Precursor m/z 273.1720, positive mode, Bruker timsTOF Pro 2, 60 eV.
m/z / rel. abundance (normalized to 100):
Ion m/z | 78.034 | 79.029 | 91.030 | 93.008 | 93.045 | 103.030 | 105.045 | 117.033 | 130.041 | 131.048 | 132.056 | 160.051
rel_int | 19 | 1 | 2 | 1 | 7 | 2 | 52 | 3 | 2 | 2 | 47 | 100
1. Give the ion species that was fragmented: [M+H]+
2. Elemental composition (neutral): C15H20N4O
3. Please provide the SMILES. n12ccc(C)nc1c(C(=O)N1C(C)CCC1(C)C)cn2
4. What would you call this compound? 2,2,5-trimethyl-1-{5-methylpyrazolo[1,5-a]pyrimidine-3-carbonyl}pyrrolidine
